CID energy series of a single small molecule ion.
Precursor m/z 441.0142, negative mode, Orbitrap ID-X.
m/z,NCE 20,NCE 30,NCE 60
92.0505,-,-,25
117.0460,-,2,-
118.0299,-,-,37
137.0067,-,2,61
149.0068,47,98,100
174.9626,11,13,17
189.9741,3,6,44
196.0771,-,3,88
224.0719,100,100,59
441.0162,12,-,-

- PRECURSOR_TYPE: [M-H]-
- What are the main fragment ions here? 174.9626 C6H4ClO2S-; 149.0068 C8H5OS-; 118.0299 C7H4NO-; 92.0505 C6H6N-
- Which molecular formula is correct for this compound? C21H15ClN2O3S2
- Annotated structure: c1cccc(C2SC(=NS(=O)(=O)c3ccc(Cl)cc3)N(c3ccccc3)C2=O)c1
- Compound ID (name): 4-chloro-N-[(2Z)-4-oxo-3,5-diphenyl-1,3-thiazolidin-2-ylidene]benzenesulfonamide
